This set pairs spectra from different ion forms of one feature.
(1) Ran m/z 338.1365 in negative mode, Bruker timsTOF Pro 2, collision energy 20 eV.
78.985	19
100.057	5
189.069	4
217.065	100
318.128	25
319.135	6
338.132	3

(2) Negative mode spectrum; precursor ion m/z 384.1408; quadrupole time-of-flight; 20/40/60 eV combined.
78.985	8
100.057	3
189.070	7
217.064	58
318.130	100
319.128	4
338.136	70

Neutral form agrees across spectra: 339.1438 from 338.1365 as [M-H]-, 339.1426 from 384.1408 as [M+HCOO]-.
1. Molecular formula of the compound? C13H23F2N3O3S
2. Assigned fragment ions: from the [M+HCOO]- precursor, 338.136 C13H22F2N3O3S-, 318.130 C13H21FN3O3S-, 78.985 CH3O2S-
3. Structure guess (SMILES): CS(=O)(=O)N1CCC(CNC(=O)N2CCCC2C(F)F)CC1
